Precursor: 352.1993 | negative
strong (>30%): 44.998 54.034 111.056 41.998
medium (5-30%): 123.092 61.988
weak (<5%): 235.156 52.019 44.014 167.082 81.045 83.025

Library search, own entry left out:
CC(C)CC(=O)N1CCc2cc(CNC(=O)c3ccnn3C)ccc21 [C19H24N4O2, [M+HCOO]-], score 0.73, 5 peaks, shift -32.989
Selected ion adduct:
[M+HCOO]-
Molecule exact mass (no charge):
307.2008
Formula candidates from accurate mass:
C15H25N5O2 (+0.9 ppm), C15H33NOS2 (+2.4 ppm), C12H26FN5O3 (-2.8 ppm), C10H26ClN9 (+3.7 ppm), C13H30N3O3P (-4.5 ppm)
What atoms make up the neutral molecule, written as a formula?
C15H25N5O2
Elemental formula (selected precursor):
C16H26N5O4-
Which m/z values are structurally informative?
41.998 = cyanate
Structure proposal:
CCNC(=O)N1CCC(NC(=O)c2cc(C(C)C)nn2C)C1
MS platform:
Orbitrap ID-X
Energy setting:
NCE 60%
